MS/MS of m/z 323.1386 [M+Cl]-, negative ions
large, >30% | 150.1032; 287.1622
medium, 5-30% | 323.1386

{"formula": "C14H20N6O", "neutral_losses": "ClH (hydrogen chloride) to 287.1622", "groups": "urea, pyrazole, pyrimidine", "smiles": "Cn1cc(CNC(=O)Nc2cnc(C(C)(C)C)nc2)cn1", "instrument": "Orbitrap ID-X", "collision_energy": "NCE 20%"}
